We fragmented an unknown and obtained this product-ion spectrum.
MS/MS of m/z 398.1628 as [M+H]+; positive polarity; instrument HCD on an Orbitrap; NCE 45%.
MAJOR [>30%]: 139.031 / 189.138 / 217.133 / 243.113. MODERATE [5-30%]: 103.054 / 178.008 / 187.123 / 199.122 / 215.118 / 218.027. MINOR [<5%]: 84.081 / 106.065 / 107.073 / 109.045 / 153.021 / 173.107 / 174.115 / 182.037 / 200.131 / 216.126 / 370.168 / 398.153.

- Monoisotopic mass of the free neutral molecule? 397.1557
- Looking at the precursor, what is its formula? C22H25ClN3O2+
- For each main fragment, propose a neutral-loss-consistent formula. 243.113 C14H15N2O2+, 217.133 C13H17N2O+, 189.138 C12H17N2+, 187.123 C12H15N2+, 139.031 C8H8Cl+
- What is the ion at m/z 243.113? C14H15N2O2+
- Fragment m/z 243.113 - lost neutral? C8H10ClN
- Diagnostic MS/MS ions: 84.081 = tetrahydropyridinium (piperidine type)
- Molecular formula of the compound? C22H24ClN3O2
- Sum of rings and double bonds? 12
- Functional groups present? amide, lactam, aniline nitrogen, benzene ring, piperidine, aryl chloride
- Structure, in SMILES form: C1CCN2c3ccc(C(=O)NCCc4ccc(Cl)cc4)cc3N(C)C(=O)C2C1
- Record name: N-[2-(4-CHLOROPHENYL)ETHYL]-5-METHYL-6-OXO-5H,6H,6AH,7H,8H,9H,10H-PYRIDO[1,2-A]QUINOXALINE-3-CARBOXAMIDE
